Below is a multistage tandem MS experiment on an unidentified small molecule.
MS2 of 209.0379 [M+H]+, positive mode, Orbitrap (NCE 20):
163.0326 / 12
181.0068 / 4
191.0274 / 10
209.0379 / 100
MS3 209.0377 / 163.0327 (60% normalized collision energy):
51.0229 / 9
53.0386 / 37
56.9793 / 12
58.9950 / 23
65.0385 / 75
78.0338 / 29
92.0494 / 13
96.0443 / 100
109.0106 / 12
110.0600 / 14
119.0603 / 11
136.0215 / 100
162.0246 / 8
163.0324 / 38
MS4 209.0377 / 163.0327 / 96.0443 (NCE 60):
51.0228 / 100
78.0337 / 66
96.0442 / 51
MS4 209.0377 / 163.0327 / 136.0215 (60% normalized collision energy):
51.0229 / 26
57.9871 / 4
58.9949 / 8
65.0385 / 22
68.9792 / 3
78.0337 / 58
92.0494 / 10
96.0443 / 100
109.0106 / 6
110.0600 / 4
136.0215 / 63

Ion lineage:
C9H9N2O2S+, minus CH2O2 gives C8H7N2S+, minus CHN gives C7H6NS+
formula: C9H8N2O2S
smiles: O=C(O)c1c(C2CC2)nc2sccn12
